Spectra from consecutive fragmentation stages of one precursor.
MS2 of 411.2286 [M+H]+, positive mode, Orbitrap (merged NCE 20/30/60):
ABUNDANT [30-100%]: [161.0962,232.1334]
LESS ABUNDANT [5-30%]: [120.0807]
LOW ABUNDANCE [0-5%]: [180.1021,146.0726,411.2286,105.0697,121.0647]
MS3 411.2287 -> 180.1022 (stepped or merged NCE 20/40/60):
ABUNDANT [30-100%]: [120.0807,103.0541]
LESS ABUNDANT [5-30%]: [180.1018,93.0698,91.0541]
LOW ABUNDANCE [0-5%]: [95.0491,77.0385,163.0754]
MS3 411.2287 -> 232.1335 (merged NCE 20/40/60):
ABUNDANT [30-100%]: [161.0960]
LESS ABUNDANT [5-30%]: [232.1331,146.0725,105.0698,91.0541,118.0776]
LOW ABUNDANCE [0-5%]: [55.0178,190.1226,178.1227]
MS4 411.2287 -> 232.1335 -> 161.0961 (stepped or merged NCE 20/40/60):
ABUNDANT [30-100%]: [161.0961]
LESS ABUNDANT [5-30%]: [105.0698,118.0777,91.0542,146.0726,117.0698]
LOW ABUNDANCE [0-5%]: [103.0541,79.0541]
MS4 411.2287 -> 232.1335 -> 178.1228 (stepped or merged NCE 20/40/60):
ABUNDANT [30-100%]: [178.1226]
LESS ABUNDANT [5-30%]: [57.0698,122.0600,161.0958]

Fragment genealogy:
C24H31N2O4+ -(C14H17NO2)-> C10H14NO2+
C24H31N2O4+ -(C10H13NO2)-> C14H18NO2+ -(C3H5NO)-> C11H13O+
C24H31N2O4+ -(C10H13NO2)-> C14H18NO2+ -(C3H2O)-> C11H16NO+
Predicted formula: C24H30N2O4. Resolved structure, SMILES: c1ccc(CC(NC(=O)CCNC(=O)c2ccc(C(C)(C)C)cc2)C(=O)OC)cc1.
